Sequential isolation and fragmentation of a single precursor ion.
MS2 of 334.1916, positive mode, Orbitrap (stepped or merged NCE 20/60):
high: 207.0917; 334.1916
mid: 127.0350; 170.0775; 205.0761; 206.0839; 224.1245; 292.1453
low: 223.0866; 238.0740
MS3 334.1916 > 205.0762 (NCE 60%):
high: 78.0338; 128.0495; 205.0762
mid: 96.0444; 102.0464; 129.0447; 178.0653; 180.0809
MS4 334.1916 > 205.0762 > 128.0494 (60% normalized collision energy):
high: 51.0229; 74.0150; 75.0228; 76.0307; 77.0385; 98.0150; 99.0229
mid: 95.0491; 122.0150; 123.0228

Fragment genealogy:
C21H24N3O+ -(C7H15NO)-> C14H9N2+ -(C5H3N)-> C9H6N+
ADDUCT: [M+H]+
FORMULA: C21H23N3O
NAME: N,N-dipropyl-2-pyridin-2-ylquinoline-4-carboxamide
SMILES: c1cccc2nc(-c3ccccn3)cc(C(=O)N(CCC)CCC)c12
